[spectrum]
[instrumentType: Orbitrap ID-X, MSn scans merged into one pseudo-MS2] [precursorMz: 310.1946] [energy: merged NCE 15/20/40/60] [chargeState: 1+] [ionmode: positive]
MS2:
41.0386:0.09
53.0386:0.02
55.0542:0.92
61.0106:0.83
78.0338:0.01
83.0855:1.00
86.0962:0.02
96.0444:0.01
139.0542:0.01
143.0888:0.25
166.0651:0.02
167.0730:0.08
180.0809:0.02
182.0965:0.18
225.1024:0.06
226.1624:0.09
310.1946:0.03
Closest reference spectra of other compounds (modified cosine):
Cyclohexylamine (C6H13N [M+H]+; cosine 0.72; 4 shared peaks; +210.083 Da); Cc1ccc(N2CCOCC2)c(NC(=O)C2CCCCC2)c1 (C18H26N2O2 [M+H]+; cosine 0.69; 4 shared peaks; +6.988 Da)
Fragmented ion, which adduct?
[M+H]+
Formula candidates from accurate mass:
C16H27N3OS (-0.5 ppm), C13H28FN3O2S (-4.2 ppm), C18H28ClNO (+4.5 ppm); 7 CHNOPSFCl formulas within 5 ppm
Determine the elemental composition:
C16H27N3OS
Give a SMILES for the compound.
N(CCSC1CCCCC1)C1(c2noc(C)n2)CCCC1
